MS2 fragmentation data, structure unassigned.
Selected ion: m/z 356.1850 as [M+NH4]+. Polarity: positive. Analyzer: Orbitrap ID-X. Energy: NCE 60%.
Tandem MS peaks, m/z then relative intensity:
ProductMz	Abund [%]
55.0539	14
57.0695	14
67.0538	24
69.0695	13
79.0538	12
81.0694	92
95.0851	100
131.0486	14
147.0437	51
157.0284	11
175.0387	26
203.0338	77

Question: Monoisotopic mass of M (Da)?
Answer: 338.1518
Question: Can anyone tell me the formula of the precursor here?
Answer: C21H26NO4+
Question: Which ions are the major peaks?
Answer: 203.0338 C11H7O4+, 175.0387 C10H7O3+, 81.0694 C6H9+
Question: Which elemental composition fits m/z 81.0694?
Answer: C6H9+
Question: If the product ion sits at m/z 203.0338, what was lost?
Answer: C10H19N
Question: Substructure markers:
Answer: 69.0695 = prenyl cation; 57.0695 = butyl cation
Question: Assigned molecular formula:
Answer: C21H22O4
Question: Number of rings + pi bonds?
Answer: 11
Question: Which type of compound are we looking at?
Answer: Lipids and lipid-like molecules > Prenol lipids
Question: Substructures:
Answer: benzene ring, furan, prenyl
Question: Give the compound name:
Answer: 8-geranyloxypsoralen
Question: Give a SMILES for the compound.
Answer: o1c(=O)ccc2cc3ccoc3c(OCC=C(C)CCC=C(C)C)c12
